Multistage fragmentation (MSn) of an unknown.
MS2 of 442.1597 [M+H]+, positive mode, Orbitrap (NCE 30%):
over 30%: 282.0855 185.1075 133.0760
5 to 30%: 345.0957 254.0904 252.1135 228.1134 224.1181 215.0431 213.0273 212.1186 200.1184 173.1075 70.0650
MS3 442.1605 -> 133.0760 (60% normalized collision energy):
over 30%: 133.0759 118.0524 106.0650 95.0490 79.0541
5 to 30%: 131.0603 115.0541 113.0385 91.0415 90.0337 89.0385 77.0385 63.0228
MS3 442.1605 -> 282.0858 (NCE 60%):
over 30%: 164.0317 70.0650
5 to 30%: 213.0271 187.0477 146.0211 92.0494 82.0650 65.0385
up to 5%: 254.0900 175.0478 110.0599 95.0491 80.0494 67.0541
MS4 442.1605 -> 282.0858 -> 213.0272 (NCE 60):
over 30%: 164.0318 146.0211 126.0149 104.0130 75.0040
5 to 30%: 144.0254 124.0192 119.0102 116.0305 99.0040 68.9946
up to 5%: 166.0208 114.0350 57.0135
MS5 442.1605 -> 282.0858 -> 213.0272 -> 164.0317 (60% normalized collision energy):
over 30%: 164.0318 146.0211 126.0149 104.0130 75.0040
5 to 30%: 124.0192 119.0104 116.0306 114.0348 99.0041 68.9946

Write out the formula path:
C21H19F3N7O+ -(C13H10F3N5O)-> C8H9N2+
Elemental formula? C21H18F3N7O. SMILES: Cc1ccc2nc(C3CCCN3C(=O)c3cn(-c4ccc(C(F)(F)F)cn4)nn3)[nH]c2c1.
